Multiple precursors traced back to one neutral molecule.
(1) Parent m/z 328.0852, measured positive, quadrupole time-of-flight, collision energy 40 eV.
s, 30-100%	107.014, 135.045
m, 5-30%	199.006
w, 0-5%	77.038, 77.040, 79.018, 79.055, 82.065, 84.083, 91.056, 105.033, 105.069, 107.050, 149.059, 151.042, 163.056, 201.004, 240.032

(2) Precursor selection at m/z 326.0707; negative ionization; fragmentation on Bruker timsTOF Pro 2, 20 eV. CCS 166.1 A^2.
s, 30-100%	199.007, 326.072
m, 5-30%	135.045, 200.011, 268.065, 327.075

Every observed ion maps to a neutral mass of 327.0779 from 328.0852 as [M+H]+, 327.0780 from 326.0707 as [M-H]-.
- Which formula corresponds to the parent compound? C14H17NO6S
- Main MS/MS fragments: from the [M+H]+ precursor, 199.006 C8H7O4S+; 135.045 C8H7O2+; 107.014 C6H3O2+; 84.083 C5H10N+; 79.055 C6H7+
- Which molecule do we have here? 2-(N-cyclobutyl-2,3-dihydro-1,4-benzodioxine-5-sulfonamido)acetic acid
- Structure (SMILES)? O=C(O)CN(C1CCC1)S(=O)(=O)c1cccc2c1OCCO2
